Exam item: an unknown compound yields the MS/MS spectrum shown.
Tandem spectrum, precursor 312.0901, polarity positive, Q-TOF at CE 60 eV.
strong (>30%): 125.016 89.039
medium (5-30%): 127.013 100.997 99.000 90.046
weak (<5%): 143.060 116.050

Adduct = [M+H]+
Formula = C17H14ClN3O
Smiles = O=C(NCc1ccc(Cl)cc1)c1cccc(-n2cccn2)c1
Name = N-[(4-chlorophenyl)methyl]-3-(1H-pyrazol-1-yl)benzamide
